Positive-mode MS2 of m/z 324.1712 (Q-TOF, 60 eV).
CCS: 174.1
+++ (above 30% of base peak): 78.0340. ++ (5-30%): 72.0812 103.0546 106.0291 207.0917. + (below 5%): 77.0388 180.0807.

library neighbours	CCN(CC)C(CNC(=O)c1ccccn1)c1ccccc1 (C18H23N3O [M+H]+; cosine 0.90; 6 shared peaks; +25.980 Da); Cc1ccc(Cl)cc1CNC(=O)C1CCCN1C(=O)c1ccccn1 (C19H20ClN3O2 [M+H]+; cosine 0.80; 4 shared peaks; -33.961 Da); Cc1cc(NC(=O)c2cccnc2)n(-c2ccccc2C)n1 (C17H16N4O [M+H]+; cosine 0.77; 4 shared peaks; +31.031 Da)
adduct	[M+H]+
candidate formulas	C11H23ClFN7O (+0.8 ppm), C19H21N3O2 (+1.7 ppm), C11H22F5N3O2 (+2.2 ppm), C12H26FN5S2 (+7.9 ppm); 27 CHNOPSFCl formulas within 10 ppm
formula	C19H21N3O2
fragments	103.0546 C8H7+; 78.0340 C5H4N+; 72.0812 C4H10N+
smiles	c1cccc(CC(NC(=O)c2ccccn2)C(=O)N2CCCC2)c1
